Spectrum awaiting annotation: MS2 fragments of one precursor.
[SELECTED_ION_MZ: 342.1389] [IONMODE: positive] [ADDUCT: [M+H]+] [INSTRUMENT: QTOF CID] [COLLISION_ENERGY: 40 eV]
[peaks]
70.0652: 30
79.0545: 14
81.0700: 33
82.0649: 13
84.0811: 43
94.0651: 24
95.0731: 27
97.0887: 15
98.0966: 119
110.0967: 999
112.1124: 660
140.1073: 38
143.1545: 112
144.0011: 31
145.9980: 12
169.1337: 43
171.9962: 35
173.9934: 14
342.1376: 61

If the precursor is [M+H]+, then M = 342.1389 - 1.0073 = 341.1316 Da.
53 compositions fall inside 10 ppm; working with C16H21ClFN3O2 (+2.9 ppm; RDBE 7).
Taking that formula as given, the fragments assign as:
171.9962 C7H4ClFNO+, loss of C9H18N2O
169.1337 C9H17N2O+, loss of C7H5ClFNO
143.1545 C8H19N2+, loss of C8H3ClFNO2
140.1073 C8H14NO+, loss of C8H8ClFN2O
112.1124 C7H14N+, loss of C9H8ClFN2O2
110.0967 C7H12N+, loss of C9H10ClFN2O2
98.0966 C6H12N+, loss of C10H10ClFN2O2
84.0811 C5H10N+, loss of C11H12ClFN2O2; tetrahydropyridinium (piperidine type)
81.0700 C6H9+, loss of C10H13ClFN3O2
Matched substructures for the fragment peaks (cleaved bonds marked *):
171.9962 *C(=O)Nc1cccc(Cl)c1F
169.1337 *C(=O)N(C)CC1CCCN(C)C1
143.1545 *N(C)CC1CCCN(C)C1
112.1124 *CC1CCCN(C)C1
Which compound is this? N'-(3-chloro-2-fluorophenyl)-N-methyl-N-[(1-methylpiperidin-3-yl)methyl]ethanediamide, C16H21ClFN3O2, SMILES CN1CCCC(CN(C)C(=O)C(=O)Nc2cccc(Cl)c2F)C1.
